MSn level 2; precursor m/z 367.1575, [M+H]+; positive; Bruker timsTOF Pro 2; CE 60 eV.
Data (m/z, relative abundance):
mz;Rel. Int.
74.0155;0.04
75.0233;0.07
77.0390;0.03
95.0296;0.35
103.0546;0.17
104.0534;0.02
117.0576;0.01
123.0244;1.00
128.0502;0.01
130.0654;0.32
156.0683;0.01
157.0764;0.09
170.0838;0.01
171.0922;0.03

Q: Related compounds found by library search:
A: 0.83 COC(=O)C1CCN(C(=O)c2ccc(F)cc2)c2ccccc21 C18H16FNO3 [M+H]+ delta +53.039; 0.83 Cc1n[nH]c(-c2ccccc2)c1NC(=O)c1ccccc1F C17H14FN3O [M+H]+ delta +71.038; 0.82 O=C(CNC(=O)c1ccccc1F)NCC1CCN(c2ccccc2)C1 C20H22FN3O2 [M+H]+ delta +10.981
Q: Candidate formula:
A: C20H19FN4O2
Q: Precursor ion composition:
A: C20H20FN4O2+
Q: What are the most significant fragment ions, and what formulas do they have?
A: 130.0654 C9H8N+; 123.0244 C7H4FO+; 95.0296 C6H4F+
Q: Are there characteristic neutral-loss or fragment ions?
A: 77.0390 = phenyl
Q: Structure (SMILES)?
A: Cc1nccn1-c1ccccc1CNC(=O)CNC(=O)c1ccccc1F
Q: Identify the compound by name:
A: 2-[(2-fluorophenyl)formamido]-N-{[2-(2-methyl-1H-imidazol-1-yl)phenyl]methyl}acetamide
